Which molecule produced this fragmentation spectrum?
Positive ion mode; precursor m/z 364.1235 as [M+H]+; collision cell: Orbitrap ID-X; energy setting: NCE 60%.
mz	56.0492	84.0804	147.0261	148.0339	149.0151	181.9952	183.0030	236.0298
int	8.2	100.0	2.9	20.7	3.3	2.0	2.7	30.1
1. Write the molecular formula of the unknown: C18H22ClN3OS
2. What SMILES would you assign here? Cc1sc(C(C)NC(=O)C2CCCCN2)nc1-c1ccc(Cl)cc1
